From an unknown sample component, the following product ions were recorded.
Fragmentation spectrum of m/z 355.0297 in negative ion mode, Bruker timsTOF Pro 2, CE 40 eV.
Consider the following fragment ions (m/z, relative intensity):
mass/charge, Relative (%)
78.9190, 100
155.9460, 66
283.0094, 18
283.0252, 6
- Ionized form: [M-H]-
- Formula: C14H17BrN2O4
- Give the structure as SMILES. O=C(O)CCN(CC1CCCO1)C(=O)c1cncc(Br)c1
